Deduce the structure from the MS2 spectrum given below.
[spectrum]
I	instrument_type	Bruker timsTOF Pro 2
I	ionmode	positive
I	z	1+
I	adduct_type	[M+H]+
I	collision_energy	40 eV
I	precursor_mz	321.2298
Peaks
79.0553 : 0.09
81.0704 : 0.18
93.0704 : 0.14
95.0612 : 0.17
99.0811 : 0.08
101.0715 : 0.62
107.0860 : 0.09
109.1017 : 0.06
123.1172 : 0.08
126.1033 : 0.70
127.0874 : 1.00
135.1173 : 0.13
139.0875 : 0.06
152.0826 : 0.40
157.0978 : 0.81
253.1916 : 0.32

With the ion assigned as [M+H]+, the free molecule has mass 321.2298 - 1.0073 = 320.2225.
My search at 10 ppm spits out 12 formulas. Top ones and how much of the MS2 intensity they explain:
C14H29FN4O3 +0.5 ppm, 74%
C15H33N2O3P -1.1 ppm, 58%
C17H28N4O2 +4.1 ppm, 100%
C14H32N4O2S -6.5 ppm, 72%
C10H25FN10O +8.9 ppm, 75%
m/z 157.0978 cannot arise from C10H25FN10O, but from C17H28N4O2 it is readily C7H13N2O2+.
Chosen: C17H28N4O2. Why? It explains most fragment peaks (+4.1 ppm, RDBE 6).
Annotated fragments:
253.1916 C14H25N2O2+, loss of C3H4N2
157.0978 C7H13N2O2+, loss of C10H16N2
152.0826 C7H10N3O+, loss of C10H19NO
127.0874 C6H11N2O+, loss of C11H18N2O
126.1033 C6H12N3+, loss of C11H17NO2
101.0715 C4H9N2O+, loss of C13H20N2O
81.0704 C6H9+, loss of C11H20N4O2
Answer: C17H28N4O2, CN(CCn1cccn1)C(=O)NC1CCOC2(CCCCC2)C1
